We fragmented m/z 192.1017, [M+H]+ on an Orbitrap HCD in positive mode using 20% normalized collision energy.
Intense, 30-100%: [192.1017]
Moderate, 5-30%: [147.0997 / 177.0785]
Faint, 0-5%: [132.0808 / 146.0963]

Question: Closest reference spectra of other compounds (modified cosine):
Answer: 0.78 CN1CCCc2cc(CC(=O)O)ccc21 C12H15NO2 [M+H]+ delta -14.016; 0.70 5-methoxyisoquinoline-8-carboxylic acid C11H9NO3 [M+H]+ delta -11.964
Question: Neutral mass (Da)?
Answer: 191.0946
Question: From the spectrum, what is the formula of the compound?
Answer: C11H13NO2
Question: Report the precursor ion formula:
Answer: C11H14NO2+
Question: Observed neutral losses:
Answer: CH3 (a methyl radical) to 177.0785
Question: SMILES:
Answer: CN1CCc2cc(CC(=O)O)ccc21
